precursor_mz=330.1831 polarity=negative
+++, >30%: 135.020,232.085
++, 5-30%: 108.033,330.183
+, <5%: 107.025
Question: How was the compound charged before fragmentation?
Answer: [M-H]-
Question: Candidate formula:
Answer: C18H25N3O3
Question: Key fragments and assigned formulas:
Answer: 135.020 C6H3N2O2-, 108.033 C5H4N2O-
Question: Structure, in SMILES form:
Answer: CN1CCC(Oc2ccc(NC(=O)C3CC4CCC3O4)cn2)CC1
Question: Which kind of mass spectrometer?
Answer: Bruker timsTOF Pro 2
Question: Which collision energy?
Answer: 40 eV
Question: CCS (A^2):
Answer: 193.3
